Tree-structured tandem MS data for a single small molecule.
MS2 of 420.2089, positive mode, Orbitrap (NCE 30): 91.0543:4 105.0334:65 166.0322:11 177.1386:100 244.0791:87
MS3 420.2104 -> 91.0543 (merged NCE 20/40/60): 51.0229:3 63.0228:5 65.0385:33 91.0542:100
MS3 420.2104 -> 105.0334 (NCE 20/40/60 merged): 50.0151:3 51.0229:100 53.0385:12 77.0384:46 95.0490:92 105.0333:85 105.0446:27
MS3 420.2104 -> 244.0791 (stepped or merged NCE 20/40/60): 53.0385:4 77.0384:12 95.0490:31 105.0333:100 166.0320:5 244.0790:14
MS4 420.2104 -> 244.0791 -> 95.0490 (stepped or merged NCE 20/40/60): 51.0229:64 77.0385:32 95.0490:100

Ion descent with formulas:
C25H30N3OS+ -(C18H23N3OS)-> C7H7+
C25H30N3OS+ -(C18H25N3S)-> C7H5O+
C25H30N3OS+ -(C11H16N2)-> C14H14NOS+
What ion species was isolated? [M+H]+. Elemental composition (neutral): C25H29N3OS. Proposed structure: CCc1cc(CN2CCN(Cc3ccccc3)CC2)c(NC(=O)c2ccccc2)s1.
